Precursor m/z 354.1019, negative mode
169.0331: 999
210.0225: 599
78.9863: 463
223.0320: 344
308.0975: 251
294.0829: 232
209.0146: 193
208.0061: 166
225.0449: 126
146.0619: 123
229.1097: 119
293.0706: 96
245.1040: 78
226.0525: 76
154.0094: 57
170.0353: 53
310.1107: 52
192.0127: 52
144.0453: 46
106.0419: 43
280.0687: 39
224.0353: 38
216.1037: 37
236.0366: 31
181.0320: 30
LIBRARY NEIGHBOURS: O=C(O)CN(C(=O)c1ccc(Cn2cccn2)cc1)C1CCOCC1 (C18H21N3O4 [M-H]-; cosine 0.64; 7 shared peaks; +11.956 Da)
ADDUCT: [M-H]-
FORMULA: C16H21NO6S
SMILES: Cc1ccc(S(C)(=O)=O)cc1C(=O)N(CC(=O)O)C1CCOCC1
NAME: 2-[1-(5-methanesulfonyl-2-methylphenyl)-N-(oxan-4-yl)formamido]acetic acid
INSTRUMENT: Bruker timsTOF Pro 2
COLLISION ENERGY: 40 eV
CCS: 180.2
